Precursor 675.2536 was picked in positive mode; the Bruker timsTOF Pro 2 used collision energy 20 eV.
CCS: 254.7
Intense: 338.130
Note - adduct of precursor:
[2M+H]+
What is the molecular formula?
C19H16FN3O2
Product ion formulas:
338.130 C19H17FN3O2+
Degrees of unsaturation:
13
